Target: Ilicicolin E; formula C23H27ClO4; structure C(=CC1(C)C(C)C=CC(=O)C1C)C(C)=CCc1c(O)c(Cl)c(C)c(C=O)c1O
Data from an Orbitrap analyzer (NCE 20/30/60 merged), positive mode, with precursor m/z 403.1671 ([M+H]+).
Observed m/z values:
	'163.0388','12' C9H7O3+
	'171.0209','5' C8H8ClO2+
	'197.0000','33' C9H6ClO3+
	'199.0158','100' C9H8ClO3+
	'205.1588','6' C14H21O+
	'213.0327','5'
	'239.0470','6' C12H12ClO3+
	'375.1740','9' C22H28ClO3+
	'385.1582','7' C23H26ClO3+
	'403.1649','10'
